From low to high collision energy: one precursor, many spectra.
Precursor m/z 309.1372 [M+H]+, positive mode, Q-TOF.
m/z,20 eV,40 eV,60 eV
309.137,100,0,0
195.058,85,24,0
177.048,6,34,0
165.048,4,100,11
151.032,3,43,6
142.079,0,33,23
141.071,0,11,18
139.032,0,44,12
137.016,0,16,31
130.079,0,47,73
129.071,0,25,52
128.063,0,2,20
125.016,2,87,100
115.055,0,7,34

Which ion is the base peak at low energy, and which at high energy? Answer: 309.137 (C16H22ClN2O2+) and 125.016 (C7H6Cl+), respectively.
- Annotate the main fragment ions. 195.058 C11H12ClO+; 177.048 C11H10Cl+; 165.048 C10H10Cl+; 151.032 C9H8Cl+; 142.079 C11H10+; 141.071 C11H9+; 139.032 C8H8Cl+; 137.016 C8H6Cl+
- Proposed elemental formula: C16H21ClN2O2
- Tentative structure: NC1CCN(C(=O)C2(c3cccc(Cl)c3)CCOCC2)C1
